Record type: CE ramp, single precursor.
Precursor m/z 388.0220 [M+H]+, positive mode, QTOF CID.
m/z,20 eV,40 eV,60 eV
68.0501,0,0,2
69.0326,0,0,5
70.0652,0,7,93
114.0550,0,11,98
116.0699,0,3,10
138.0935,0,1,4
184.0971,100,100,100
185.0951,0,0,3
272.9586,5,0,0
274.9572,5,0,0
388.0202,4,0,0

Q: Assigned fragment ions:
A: 184.0971 C9H14NO3+, 114.0550 C5H8NO2+, 70.0652 C4H8N+
Q: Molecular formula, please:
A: C15H18BrNO4S
Q: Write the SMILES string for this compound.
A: O=C(O)C1CCCN1C(=O)CCCS(=O)c1ccc(Br)cc1
